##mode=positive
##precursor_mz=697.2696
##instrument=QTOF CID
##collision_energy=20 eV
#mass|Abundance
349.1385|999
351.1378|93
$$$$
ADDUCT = [2M+H]+
FORMULA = C18H21FN2O2S
